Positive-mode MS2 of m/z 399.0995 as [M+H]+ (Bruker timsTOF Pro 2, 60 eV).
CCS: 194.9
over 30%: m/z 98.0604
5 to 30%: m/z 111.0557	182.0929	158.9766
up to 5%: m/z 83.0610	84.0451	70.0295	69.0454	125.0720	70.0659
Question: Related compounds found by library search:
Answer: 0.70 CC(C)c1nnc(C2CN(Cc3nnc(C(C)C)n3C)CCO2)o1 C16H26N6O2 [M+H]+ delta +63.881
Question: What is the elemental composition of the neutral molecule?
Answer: C17H20Cl2N4O3
Question: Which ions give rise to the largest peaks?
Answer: 182.0929 C8H12N3O2+, 158.9766 C7H5Cl2+, 111.0557 C5H7N2O+, 98.0604 C5H8NO+
Question: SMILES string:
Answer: Cc1nnc(C2CN(CC(=O)N(C)Cc3cc(Cl)cc(Cl)c3)CCO2)o1
Question: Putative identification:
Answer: N-[(3,5-dichlorophenyl)methyl]-N-methyl-2-[2-(5-methyl-1,3,4-oxadiazol-2-yl)morpholin-4-yl]acetamide
